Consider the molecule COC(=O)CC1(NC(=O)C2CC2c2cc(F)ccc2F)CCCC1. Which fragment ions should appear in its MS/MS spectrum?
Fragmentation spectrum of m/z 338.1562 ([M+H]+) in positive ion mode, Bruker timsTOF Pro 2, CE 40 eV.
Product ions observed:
181.047,100 [C10H7F2O+]; 153.052,89 [C9H7F2+]; 198.074,71 [C10H10F2NO+]; 109.066,43; 81.071,41 [C6H9+]; 127.036,36 [C7H5F2+]; 133.046,29; 84.082,17 [C5H10N+]; 178.067,8 [C10H9FNO+]; 135.061,8; 150.072,8; 79.055,8
CCS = 178.6
